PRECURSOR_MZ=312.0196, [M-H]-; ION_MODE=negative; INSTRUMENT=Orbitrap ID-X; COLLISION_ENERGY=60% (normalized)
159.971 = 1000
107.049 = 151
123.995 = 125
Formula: C14H13Cl2NO3
Groups: carboxylic acid, amide, benzene ring, aryl chloride
Smiles: OC(=O)C1CC=CCC1C(=O)Nc1cc(Cl)ccc1Cl
Name: 6-[(2,5-dichlorophenyl)carbamoyl]cyclohex-3-ene-1-carboxylic acid
